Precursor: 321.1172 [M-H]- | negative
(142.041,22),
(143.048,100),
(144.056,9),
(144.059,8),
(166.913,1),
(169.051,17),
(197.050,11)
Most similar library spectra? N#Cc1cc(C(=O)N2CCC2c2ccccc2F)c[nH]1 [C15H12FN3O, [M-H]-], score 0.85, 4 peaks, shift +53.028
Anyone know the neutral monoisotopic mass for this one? 322.1241
Formulas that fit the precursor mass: C15H16F2N4O2 (+1.1 ppm), C11H23N4O3PS (+5.1 ppm), C10H16F6N4O (+5.1 ppm), C8H21F2N4O5P (+8.4 ppm), C12H20F2N4O2S (-9.4 ppm); 52 CHNOPSFCl formulas within 10 ppm
Formula: C15H16F2N4O2
Determine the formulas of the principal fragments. 169.051 C9H5N4-, 144.056 C8H6N3-, 142.041 C8H4N3-
List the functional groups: amide, alcohol, benzene ring, piperidine
Structure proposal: N1(C(=O)c2cccc(-c3ncn[nH]3)c2)CCC(O)(C(F)F)CC1
Instrument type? Bruker timsTOF Pro 2
Collision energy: 60 eV
CCS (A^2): 177.1
